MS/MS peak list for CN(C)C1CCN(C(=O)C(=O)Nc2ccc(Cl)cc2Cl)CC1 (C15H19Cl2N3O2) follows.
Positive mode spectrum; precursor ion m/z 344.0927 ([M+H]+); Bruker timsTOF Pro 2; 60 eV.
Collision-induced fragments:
159.9724 1.00 <C6H4Cl2N+> | 84.0808 0.79 <C5H10N+> | 127.0872 0.49 <C6H11N2O+> | 132.9614 0.46 | 67.0543 0.18 <C5H7+> | 82.0290 0.14 <C4H4NO+>.
